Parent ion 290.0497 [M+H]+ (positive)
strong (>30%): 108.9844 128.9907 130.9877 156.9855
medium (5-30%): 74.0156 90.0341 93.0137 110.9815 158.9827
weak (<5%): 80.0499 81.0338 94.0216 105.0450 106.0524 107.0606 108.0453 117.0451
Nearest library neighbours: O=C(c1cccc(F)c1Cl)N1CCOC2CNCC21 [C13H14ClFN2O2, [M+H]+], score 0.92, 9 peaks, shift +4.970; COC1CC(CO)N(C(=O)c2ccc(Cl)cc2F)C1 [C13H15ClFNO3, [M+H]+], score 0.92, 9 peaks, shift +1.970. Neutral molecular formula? C14H9ClFN3O. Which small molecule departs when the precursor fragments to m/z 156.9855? C7H7N3. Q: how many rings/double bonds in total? 11. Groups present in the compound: amide, benzene ring, pyrazole, aryl fluoride, aryl chloride. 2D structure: O=C(Nc1ccc2cn[nH]c2c1)c1c(F)cccc1Cl. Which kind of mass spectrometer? Bruker timsTOF Pro 2. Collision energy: 60 eV. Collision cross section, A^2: 169.3.
